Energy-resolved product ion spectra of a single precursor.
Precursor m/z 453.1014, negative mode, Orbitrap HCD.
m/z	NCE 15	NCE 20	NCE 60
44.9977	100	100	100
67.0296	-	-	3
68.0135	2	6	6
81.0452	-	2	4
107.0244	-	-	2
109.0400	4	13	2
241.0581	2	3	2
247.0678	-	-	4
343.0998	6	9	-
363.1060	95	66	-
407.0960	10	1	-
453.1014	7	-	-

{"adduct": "[M+HCOO]-", "fragments": "363.1060 C17H14F3N4O2-, 44.9977 CHO2-", "formula": "C18H15F3N4O4", "smiles": "O=C1C=CN(c2c(F)cc(N3CC(CNc4ccon4)OC3=O)c(F)c2F)CC1", "name": "Contezolid"}
